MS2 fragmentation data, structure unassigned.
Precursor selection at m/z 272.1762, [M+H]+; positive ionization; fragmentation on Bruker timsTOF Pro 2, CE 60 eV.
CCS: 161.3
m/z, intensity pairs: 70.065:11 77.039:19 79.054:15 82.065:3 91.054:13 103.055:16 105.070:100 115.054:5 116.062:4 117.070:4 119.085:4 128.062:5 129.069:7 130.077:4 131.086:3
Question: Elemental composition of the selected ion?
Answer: C16H22N3O+
Question: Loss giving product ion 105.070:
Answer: C8H13N3O
Question: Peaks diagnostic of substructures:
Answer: 91.054 = benzyl/tropylium; 77.039 = phenyl; 70.065 = pyrrolinium (proline/pyrrolidine immonium)
Question: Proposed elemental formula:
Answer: C16H21N3O
Question: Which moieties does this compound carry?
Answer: tertiary amine; benzene ring; pyrrolidine
Question: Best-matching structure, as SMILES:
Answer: Cc1ccc(CC2CCCN2Cc2nnc(C)o2)cc1
